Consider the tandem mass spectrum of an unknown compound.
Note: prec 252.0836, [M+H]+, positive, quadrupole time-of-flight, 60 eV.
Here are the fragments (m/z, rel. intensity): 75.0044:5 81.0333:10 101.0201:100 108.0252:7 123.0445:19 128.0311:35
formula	C13H11F2NO2
smiles	Cc1cc(C(=O)Nc2ccc(F)cc2F)c(C)o1
